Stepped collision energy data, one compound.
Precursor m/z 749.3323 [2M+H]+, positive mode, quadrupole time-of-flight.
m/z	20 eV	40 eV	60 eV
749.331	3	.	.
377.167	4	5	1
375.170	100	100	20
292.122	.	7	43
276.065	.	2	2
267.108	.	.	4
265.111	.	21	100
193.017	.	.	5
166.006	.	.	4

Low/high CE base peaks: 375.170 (C18H24ClN6O+) / 265.111 (C14H18ClN2O+).
Fragments	375.170 C18H24ClN6O+; 265.111 C14H18ClN2O+
Formula	C18H23ClN6O
Smiles	CC1CCCCN1C(=O)c1ccc(NCc2nnnn2C2CC2)cc1Cl
